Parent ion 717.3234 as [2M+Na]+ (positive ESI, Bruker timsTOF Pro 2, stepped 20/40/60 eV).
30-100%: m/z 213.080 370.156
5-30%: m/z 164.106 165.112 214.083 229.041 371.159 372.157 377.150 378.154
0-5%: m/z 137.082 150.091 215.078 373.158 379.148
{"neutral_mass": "347.1667", "formula": "C18H25N3O2S", "fragments": "229.041 C10H10N2NaOS+; 164.106 C8H15NNaO+", "smiles": "CCC(C)(C)NC(=O)C(C)S(=O)Cc1ccc(-n2cccn2)cc1", "name": "N-(2-methylbutan-2-yl)-2-{[4-(1H-pyrazol-1-yl)phenyl]methanesulfinyl}propanamide"}
